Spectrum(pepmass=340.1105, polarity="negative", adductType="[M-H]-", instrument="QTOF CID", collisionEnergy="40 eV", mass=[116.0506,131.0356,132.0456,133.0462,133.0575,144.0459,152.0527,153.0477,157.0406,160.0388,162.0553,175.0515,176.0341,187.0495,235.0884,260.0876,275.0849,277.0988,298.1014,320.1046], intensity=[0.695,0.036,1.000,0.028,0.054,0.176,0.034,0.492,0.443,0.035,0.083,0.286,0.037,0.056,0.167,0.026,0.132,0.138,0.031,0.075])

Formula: C18H16FN3O3
Smiles: c1ccc2c(c1)N(C(=O)c1ccc(F)c(NC(C)=O)c1)C(C(N)=O)C2
